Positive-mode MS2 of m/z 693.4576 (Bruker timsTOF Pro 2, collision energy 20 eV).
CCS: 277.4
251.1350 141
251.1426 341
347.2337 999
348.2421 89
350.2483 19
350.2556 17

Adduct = [2M+H]+
Formula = C20H30N2O3
Groups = amide, benzene ring
Name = 3-({2-[(2-methylcyclohexyl)oxy]acetamido}methyl)-N-(propan-2-yl)benzamide
Smiles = CC(C)NC(=O)c1cccc(CNC(=O)COC2CCCCC2C)c1
